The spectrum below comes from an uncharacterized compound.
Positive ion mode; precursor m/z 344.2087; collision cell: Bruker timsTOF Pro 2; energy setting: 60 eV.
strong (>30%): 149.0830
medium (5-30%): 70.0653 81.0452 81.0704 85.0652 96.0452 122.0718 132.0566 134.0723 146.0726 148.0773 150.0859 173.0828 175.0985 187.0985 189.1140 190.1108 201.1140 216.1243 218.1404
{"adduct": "[M+H]+", "diagnostic_ions": "70.0653 = pyrrolinium (proline/pyrrolidine immonium)", "formula": "C18H25N5O2", "rdbe": "9", "groups": "amide; pyrrolidine; imidazole", "smiles": "O=C(CC1CCCCO1)N1CCC(Nc2ccc3nc(C)cn3n2)C1"}
